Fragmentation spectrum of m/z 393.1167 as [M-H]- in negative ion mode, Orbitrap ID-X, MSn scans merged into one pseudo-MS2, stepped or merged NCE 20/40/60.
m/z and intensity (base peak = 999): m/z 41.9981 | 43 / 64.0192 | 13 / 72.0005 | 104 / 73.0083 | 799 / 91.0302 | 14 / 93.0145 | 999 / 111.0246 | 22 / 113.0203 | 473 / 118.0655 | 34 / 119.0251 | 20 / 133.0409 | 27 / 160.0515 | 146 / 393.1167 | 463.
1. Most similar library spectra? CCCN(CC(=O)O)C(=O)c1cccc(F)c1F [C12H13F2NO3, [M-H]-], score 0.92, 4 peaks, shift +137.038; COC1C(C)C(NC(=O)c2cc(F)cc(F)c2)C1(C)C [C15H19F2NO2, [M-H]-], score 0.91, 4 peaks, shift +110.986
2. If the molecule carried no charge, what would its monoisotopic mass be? 394.1241
3. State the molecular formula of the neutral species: C21H16F2N4O2
4. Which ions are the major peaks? 160.0515 C8H6N3O-; 113.0203 C6H3F2-; 93.0145 C6H2F-; 73.0083 C6H-; 72.0005 C6-; 41.9981 CNO-
5. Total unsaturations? 15
6. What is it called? 3,5-DIFLUORO-N-[6-(2-OXO-3-PHENYLIMIDAZOLIDIN-1-YL)PYRIDIN-3-YL]BENZAMIDE
7. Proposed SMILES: O=C(Nc1ccc(N2CCN(c3ccccc3)C2=O)nc1)c1cc(F)cc(F)c1
